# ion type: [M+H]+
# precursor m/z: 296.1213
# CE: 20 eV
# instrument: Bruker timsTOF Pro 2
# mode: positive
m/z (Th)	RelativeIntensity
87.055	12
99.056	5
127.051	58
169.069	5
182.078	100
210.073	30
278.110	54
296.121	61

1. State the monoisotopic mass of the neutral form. 295.1132
2. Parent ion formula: C14H16F2N3O2+
3. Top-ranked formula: C14H15F2N3O2
4. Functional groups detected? amide; aniline nitrogen; urea; benzene ring; aryl fluoride
5. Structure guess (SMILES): O=C(CN1CCCc2cc(F)c(F)cc21)N1CCNC1=O
